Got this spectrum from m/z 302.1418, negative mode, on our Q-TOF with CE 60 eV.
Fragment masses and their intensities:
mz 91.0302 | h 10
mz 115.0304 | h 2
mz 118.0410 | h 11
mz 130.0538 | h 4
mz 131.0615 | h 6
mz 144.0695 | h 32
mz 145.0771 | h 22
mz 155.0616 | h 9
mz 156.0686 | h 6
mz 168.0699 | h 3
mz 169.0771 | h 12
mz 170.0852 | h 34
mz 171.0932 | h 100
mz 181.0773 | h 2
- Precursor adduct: [M-H]-
- Suggest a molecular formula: C18H17N5
- Report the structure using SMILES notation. Cc1ccc2[nH]c(C3CCCN3c3ccc(C#N)cn3)nc2c1
